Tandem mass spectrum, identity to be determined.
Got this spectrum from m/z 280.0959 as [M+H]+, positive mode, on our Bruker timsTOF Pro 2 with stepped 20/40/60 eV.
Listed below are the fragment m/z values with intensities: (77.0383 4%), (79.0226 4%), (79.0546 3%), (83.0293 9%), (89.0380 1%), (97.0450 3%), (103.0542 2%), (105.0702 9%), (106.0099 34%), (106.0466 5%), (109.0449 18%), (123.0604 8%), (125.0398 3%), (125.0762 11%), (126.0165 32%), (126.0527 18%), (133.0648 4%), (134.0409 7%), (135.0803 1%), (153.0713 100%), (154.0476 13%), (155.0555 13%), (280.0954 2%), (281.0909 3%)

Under [M+H]+, neutral M equals 280.0959 - 1.0073 = 279.0886 Da.
Accurate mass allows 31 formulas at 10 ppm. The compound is C12H13F4NO2 (+1.4 ppm, 5 rings plus double bonds).
Top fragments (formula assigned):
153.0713 C9H10FO+, loss of C3H4F3NO
126.0527 C4H7F3N+, loss of C8H7FO2
126.0165 C3H3F3NO+, loss of C9H11FO
109.0449 C7H6F+, loss of C5H8F3NO2; fluorobenzyl
106.0099 C3H2F2NO+, loss of C9H12F2O
Observed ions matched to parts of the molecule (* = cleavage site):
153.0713 *C(C)Oc1cc(C)ccc1F
126.0165 *C(=O)NCC(F)(F)F
109.0449 *c1cc(C)ccc1F
Spectrum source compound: Cc1ccc(F)c(OC(C)C(=O)NCC(F)(F)F)c1, C12H13F4NO2.
